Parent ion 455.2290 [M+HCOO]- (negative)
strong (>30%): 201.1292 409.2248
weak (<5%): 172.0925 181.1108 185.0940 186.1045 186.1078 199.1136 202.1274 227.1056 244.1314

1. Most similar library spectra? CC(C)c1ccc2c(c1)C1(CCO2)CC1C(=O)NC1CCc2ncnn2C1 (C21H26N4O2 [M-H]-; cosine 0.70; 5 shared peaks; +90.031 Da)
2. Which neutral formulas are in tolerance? C18H39ClN4S2 (+0.8 ppm), C23H38O2S2 (-1.3 ppm), C23H30N4O3 (-2.4 ppm), C20H31FN4O4 (-5.2 ppm), C17H36FN4O2PS (+6.7 ppm); 67 CHNOPSFCl formulas within 10 ppm
3. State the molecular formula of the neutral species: C23H30N4O3
4. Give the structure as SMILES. COCc1nc2n(n1)CC(NC(=O)C1CC13CCOc1ccc(C(C)C)cc13)CC2
5. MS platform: Bruker timsTOF Pro 2
6. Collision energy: 20/40/60 eV combined
7. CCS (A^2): 222.3
